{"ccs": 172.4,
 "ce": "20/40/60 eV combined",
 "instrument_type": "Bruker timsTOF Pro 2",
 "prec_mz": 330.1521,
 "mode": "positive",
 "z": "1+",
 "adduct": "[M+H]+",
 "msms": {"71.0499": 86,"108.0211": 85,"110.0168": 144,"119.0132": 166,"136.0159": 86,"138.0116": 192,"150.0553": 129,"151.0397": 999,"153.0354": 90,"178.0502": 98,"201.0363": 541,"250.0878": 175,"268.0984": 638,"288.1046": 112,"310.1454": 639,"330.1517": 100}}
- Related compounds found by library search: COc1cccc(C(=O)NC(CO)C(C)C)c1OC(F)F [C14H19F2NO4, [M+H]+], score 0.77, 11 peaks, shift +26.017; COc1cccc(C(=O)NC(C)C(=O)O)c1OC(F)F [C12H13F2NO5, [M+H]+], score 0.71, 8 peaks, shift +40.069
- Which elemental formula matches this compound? C16H21F2NO4
- Give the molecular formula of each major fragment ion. 310.1454 C16H21FNO4+, 268.0984 C13H15FNO4+, 201.0363 C9H7F2O3+
- Putative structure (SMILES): COc1cccc(C(=O)NC2CC(OC(C)C)C2)c1OC(F)F
